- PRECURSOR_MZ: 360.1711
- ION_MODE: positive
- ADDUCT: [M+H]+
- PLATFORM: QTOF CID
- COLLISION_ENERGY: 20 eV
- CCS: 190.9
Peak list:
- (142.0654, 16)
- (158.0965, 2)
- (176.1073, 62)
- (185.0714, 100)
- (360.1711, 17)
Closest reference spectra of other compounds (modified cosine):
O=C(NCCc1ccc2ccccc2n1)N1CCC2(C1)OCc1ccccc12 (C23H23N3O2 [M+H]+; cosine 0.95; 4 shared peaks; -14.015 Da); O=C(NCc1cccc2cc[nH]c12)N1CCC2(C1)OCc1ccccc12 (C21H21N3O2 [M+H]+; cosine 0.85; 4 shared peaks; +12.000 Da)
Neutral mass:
359.1634
State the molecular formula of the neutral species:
C22H21N3O2
List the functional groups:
urea; benzene ring; pyridine; pyrrolidine
Structure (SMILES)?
O=C(NCc1cccc2cccnc12)N1CCC2(C1)OCc1ccccc12
